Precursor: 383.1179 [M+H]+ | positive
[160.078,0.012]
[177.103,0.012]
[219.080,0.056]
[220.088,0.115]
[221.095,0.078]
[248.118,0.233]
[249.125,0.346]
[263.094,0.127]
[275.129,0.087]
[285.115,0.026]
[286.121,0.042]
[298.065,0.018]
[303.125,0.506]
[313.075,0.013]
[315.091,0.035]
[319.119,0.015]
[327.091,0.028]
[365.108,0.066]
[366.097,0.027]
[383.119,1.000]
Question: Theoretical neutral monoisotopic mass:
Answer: 382.1100
Question: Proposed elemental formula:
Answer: C19H18N4O3S
Question: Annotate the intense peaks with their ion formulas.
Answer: 365.108 C19H17N4O2S+, 315.091 C15H15N4O2S+, 303.125 C18H15N4O+, 275.129 C17H15N4+, 263.094 C15H11N4O+, 220.088 C14H10N3+
Question: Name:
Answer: 1-{3-[(6-methanesulfonylquinazolin-4-yl)amino]phenyl}pyrrolidin-2-one
Question: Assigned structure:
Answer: CS(=O)(=O)c1ccc2ncnc(Nc3cccc(N4CCCC4=O)c3)c2c1
Question: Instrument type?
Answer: Bruker timsTOF Pro 2
Question: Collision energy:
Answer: 40 eV
Question: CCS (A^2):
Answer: 199.4
